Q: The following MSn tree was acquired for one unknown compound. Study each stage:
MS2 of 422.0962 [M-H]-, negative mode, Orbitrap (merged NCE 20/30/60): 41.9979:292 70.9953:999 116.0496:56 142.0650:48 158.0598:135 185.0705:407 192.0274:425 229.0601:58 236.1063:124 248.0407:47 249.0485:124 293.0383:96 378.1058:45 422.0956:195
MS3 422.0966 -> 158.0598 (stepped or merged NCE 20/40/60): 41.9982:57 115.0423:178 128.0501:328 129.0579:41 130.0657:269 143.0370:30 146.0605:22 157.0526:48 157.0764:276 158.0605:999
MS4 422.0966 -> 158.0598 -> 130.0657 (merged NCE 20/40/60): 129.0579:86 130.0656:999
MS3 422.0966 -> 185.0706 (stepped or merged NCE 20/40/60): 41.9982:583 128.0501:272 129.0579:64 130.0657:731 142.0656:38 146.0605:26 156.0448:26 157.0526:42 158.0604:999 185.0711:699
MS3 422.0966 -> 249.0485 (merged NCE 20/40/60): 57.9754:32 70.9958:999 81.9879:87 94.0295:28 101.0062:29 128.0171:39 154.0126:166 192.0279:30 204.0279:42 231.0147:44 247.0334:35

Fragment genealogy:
C22H17FN3O3S- -(C11H8FNO2S)-> C11H9N2O-
Q: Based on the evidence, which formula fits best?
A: C22H18FN3O3S
Q: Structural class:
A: Organic acids and derivatives > Carboxylic acids and derivatives > Amino acids, peptides, and analogues
Q: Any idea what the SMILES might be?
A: Cc1nc(-c2ccc(F)cc2)sc1C(=O)NC(Cc1c[nH]c2ccccc12)C(=O)O
